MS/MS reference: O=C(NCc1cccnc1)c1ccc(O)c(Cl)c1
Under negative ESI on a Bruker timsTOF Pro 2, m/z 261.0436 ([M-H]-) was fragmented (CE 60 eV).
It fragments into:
Peak m/z,norm. int. [%],Annotation
78.0349,4,C5H4N-
91.0190,16,C6H3O-
92.0366,2,
97.9930,25,C5H3Cl-
116.0489,3,
125.9876,100,C6H3ClO-
126.9957,47,C6H4ClO-
151.9909,13,C7H3ClNO-
CCS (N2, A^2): 162.8
